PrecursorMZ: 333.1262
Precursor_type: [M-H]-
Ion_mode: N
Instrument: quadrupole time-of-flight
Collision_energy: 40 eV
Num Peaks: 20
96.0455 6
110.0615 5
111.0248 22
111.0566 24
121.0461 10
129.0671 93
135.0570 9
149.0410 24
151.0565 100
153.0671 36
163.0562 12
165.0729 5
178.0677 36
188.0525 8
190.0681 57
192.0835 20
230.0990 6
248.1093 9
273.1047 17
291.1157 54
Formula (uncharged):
C17H19FN2O4
Report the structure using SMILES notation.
CC(=O)N1CC(O)CC1C(=O)NCc1oc2ccc(F)cc2c1C
What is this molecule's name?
(2R,4R)-1-acetyl-N-[(5-fluoro-3-methyl-1-benzofuran-2-yl)methyl]-4-hydroxypyrrolidine-2-carboxamide
